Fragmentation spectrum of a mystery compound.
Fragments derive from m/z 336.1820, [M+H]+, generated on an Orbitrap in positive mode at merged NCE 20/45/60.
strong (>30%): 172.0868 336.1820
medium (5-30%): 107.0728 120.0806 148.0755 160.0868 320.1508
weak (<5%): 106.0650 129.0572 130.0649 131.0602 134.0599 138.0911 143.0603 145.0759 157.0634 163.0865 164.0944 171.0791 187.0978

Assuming [M+H]+, what neutral mass results? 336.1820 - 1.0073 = 335.1747 Da.
Exam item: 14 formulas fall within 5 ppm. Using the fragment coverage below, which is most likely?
C19H21N5O +0.3 ppm, 100%
C16H22FN5O2 -3.1 ppm, 100%
C8H24ClF2N9O -3.9 ppm, 61%
C17H26N3O2P -4.6 ppm, 95%
Parsimony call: C19H21N5O (+0.3 ppm, RDBE 12) beats C16H22FN5O2, which covers the fragments equally but needs more heteroatom kinds.
Which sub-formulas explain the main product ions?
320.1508 C18H18N5O+, loss of CH4
187.0978 C10H11N4+, loss of C9H11NO
172.0868 C10H10N3+, loss of C9H12N2O
160.0868 C9H10N3+, loss of C10H12N2O
148.0755 C9H10NO+, loss of C10H12N4
145.0759 C9H9N2+, loss of C10H13N3O
120.0806 C8H10N+, loss of C11H12N4O
107.0728 C7H9N+, loss of C12H13N4O
ID: CN(C)c1cccc(C(=O)NCc2cc(-c3cccnc3)nn2C)c1  FORMULA: C19H21N5O
